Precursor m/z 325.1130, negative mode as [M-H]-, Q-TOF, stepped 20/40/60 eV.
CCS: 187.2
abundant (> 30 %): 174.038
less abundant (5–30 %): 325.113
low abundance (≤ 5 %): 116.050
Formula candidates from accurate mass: C17H18N4OS (+0.4 ppm), C12H21F2N2O4P (-1.3 ppm), C16H22O5S (+4.5 ppm), C11H20ClF5N2O (+5.7 ppm), C8H17F2N8O2P (+6.9 ppm); 52 CHNOPSFCl formulas within 10 ppm. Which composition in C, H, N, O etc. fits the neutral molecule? C17H18N4OS. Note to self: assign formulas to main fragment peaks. 174.038 C10H8NS-. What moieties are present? amide; benzene ring; pyrazole; thiazole. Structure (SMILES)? Cn1nccc1CCNC(=O)c1cnc(Cc2ccccc2)s1.
